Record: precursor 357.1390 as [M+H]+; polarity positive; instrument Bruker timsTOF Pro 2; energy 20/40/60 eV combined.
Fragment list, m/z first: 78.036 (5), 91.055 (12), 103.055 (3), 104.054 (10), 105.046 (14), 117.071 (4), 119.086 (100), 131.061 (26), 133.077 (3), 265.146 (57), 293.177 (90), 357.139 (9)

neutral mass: 356.1307
precursor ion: C18H21N4O2S+
fragments: 119.086 C9H11+; 117.071 C9H9+; 103.055 C8H7+; 91.055 C7H7+
diagnostic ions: 91.055 = benzyl/tropylium
formula: C18H20N4O2S
rdbe: 11
groups: sulfone; benzene ring; pyridine
smiles: c1ccnc(-c2nnc(S(=O)(=O)Cc3cc(C)cc(C)c3)n2CC)c1
